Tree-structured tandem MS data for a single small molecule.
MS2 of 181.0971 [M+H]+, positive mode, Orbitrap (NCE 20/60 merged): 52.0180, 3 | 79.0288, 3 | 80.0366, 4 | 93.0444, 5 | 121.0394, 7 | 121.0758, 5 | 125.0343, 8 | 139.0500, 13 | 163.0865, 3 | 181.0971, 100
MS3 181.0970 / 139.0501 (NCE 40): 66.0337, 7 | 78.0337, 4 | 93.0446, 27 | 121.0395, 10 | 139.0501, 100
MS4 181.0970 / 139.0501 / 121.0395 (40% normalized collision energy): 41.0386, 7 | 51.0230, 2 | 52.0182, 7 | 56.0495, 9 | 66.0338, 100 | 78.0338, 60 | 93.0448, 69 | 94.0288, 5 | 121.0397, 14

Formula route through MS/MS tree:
C9H13N2O2+, minus C3H6 gives C6H7N2O2+, minus H2O gives C6H5N2O+
FORMULA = C9H12N2O2
SMILES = CC1CCc2nc(C(=O)O)cn2C1
